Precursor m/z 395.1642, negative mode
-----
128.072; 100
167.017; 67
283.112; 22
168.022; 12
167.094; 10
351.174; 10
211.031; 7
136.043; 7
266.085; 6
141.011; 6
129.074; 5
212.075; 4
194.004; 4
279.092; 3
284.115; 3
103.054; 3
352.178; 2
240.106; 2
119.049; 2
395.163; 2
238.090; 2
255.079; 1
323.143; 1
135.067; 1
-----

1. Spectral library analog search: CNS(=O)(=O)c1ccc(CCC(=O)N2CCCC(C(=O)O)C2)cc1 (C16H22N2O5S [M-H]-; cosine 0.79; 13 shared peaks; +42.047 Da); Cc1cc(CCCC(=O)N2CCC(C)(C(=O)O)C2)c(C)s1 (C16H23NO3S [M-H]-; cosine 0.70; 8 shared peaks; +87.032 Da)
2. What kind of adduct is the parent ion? [M-H]-
3. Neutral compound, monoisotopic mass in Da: 396.1719
4. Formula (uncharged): C19H28N2O5S
5. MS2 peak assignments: 283.112 C13H19N2O3S-, 167.017 C8H7O2S-, 128.072 C6H10NO2-
6. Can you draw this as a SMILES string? O=C(O)C1(C)CCN(C(=O)CCc2ccc(S(=O)(=O)N(CC)CC)cc2)C1
7. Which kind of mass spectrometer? Bruker timsTOF Pro 2
8. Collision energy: 40 eV
9. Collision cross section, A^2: 186.1
